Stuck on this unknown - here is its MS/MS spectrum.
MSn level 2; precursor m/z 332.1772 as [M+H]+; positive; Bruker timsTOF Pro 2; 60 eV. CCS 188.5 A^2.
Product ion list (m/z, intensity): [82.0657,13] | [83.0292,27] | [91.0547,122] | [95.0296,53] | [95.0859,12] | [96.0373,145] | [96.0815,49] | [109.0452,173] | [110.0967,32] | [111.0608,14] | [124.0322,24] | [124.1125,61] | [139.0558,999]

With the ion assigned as [M+H]+, the free molecule has mass 332.1772 - 1.0073 = 331.1699.
Formula: C18H22FN3O2, +1.0 ppm, RDBE 9 (one of 35 candidates at 10 ppm).
So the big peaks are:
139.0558 C8H8FO+, loss of C10H15N3O
124.1125 C8H14N+, loss of C10H9FN2O2
109.0452 C7H6F+, loss of C11H17N3O2; fluorobenzyl
96.0373 C6H5F+, loss of C12H18N3O2
91.0547 C7H7+, loss of C11H16FN3O2; benzyl/tropylium
Substructure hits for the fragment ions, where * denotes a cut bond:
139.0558 *Cc1ccc(OC)cc1F
124.1125 *C12CCCN(CCC1)C2
109.0452 *Cc1ccc(*)cc1F
96.0373 *c1ccc(*)c(F)c1
The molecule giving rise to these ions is C12(c3nc(Cc4ccc(OC)cc4F)no3)CCCN(CCC1)C2 (C18H22FN3O2).
